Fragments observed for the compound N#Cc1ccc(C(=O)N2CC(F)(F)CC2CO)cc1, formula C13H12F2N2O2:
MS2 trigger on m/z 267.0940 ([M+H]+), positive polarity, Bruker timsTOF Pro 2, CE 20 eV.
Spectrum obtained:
102.0350 7
120.0627 40
130.0300 100
249.0837 14
267.0945 12
CCS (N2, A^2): 161.4
